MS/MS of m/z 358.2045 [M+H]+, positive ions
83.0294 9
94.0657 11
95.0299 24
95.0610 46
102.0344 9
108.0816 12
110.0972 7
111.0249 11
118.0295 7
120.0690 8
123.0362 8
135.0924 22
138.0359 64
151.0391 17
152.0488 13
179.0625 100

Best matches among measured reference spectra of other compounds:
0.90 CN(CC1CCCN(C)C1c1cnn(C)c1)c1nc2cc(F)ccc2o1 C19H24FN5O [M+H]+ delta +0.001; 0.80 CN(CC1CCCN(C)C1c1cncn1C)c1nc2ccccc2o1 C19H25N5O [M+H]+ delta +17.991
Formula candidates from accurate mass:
C21H28ClN3 (+0.1 ppm), C13H32ClN5O2S (+2.0 ppm), C19H24FN5O (+2.1 ppm), C12H32N5O3PS (+2.5 ppm), C22H23N5 (+5.3 ppm); 38 CHNOPSFCl formulas within 10 ppm
Top-ranked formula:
C19H24FN5O
Propose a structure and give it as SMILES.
CN(CC1CCCN(C)C1c1cnn(C)c1)c1nc2c(F)cccc2o1
MS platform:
Bruker timsTOF Pro 2
CE:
60 eV
Collision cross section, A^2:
182.1
